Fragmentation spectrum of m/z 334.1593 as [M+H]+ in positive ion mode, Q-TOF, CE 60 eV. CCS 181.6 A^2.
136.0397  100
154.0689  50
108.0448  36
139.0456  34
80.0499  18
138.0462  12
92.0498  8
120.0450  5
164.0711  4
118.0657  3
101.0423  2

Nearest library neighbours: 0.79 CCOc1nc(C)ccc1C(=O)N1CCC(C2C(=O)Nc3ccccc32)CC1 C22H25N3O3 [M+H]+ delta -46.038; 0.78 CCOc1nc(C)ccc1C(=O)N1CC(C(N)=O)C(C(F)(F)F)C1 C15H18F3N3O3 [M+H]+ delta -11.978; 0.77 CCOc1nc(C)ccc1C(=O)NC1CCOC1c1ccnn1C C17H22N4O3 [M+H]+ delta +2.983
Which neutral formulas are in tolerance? C25H19N (+0.8 ppm), C17H23N3O2S (+2.8 ppm), C10H23F3N5O2P (-6.4 ppm), C11H26Cl2FN5O (+6.5 ppm), C10H20FN9OS (+7.4 ppm); 47 CHNOPSFCl formulas within 10 ppm
Formula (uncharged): C17H23N3O2S
Major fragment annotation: 154.0689 C8H12NS+; 139.0456 C7H9NS+; 136.0397 C7H6NO2+; 108.0448 C6H6NO+; 80.0499 C5H6N+
Give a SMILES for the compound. CCOc1nc(C)ccc1C(=O)NCCc1nc(CC)c(C)s1
Identify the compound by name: 2-ethoxy-N-[2-(4-ethyl-5-methyl-1,3-thiazol-2-yl)ethyl]-6-methylpyridine-3-carboxamide
